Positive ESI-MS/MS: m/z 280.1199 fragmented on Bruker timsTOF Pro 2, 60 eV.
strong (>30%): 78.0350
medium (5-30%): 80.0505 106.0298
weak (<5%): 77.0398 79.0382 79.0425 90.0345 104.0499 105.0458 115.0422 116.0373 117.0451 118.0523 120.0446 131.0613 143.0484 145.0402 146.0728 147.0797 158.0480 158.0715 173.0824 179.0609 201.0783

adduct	[M+H]+
formula	C15H13N5O
smiles	Cn1cnc(-c2cccc(NC(=O)c3cccnc3)c2)n1
